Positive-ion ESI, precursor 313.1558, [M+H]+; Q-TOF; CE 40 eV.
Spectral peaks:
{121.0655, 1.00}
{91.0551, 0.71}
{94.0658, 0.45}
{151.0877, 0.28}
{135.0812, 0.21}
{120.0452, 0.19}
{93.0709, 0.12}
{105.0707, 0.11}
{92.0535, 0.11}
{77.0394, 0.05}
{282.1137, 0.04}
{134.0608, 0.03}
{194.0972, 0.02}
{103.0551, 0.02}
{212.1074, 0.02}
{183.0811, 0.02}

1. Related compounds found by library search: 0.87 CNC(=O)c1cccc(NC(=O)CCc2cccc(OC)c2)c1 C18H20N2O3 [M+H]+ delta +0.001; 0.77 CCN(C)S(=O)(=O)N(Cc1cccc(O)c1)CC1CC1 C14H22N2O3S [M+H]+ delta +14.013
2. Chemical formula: C18H20N2O3
3. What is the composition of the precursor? C18H21N2O3+
4. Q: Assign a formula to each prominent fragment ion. 151.0877 C8H11N2O+, 135.0812 C9H11O+, 121.0655 C8H9O+, 94.0658 C6H8N+, 91.0551 C7H7+
5. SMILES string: c1cccc(CCC(=O)Nc2cccc(C(=O)NC)c2)c1OC
